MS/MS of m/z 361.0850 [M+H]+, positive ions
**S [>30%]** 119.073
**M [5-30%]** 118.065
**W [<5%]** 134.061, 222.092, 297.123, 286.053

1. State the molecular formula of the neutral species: C17H16N2O5S
2. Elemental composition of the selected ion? C17H17N2O5S+
3. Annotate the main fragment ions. 134.061 C8H8NO+, 119.073 C8H9N+, 118.065 C8H8N+
4. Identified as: carbamoylmethyl 3-(2,3-dihydro-1H-indole-1-sulfonyl)benzoate
5. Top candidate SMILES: NC(=O)COC(=O)c1cccc(S(=O)(=O)N2CCc3ccccc32)c1
6. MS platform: Bruker timsTOF Pro 2
7. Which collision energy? 20 eV
8. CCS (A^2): 169.9
